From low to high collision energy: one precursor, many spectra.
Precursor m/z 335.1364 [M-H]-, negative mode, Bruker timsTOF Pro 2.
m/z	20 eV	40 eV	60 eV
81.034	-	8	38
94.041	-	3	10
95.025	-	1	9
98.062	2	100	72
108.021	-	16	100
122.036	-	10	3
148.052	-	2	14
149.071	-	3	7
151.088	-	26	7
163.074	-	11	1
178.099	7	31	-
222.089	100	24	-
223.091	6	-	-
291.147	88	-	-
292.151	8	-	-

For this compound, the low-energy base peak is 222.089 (C10H12N3O3-) and the high-energy base peak is 108.021 (C4H2N3O-).
- Peak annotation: 291.147 C14H19N4O3-, 222.089 C10H12N3O3-, 178.099 C9H12N3O-, 148.052 C7H6N3O-, 122.036 C5H4N3O-, 108.021 C4H2N3O-, 98.062 C5H8NO-, 81.034 C5H5O-
- Which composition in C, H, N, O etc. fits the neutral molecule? C15H20N4O5
- SMILES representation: O=C(Cn1cc(NC(=O)C2(C(=O)O)CCC2)cn1)N1CCOCC1
